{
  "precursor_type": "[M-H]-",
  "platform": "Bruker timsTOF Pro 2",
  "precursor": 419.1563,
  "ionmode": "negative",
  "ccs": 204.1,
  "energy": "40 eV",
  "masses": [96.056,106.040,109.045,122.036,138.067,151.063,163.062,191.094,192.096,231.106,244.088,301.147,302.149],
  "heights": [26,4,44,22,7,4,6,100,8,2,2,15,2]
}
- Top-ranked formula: C20H25FN4O3S
- Annotate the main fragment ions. 301.147 C16H18FN4O-; 191.094 C9H11N4O-; 122.036 C5H4N3O-; 109.045 C7H6F-; 96.056 C4H6N3-
- RDB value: 10
- SMILES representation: Cc1cc(NC(=O)CN(Cc2cccc(F)c2)C2CC2)n(C2CCS(=O)(=O)C2)n1
